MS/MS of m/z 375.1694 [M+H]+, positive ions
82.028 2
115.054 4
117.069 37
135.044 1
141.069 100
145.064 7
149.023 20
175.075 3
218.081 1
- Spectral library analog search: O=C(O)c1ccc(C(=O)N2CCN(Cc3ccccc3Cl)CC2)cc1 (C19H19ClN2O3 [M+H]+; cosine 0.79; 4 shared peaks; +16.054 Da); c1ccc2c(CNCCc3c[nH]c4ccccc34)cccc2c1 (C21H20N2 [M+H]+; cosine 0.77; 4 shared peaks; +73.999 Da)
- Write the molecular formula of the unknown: C23H22N2O3
- Which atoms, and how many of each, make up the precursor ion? C23H23N2O3+
- Fragment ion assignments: 175.075 C11H11O2+, 145.064 C10H9O+, 141.069 C11H9+, 117.069 C9H9+, 115.054 C9H7+
- Neutral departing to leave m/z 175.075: C12H12N2O
- In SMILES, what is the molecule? O=C(NCc1cccc2ccccc12)N1CCC(c2ccc3c(c2)OCO3)C1
- Instrument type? Orbitrap ID-X
- Energy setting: NCE 60%
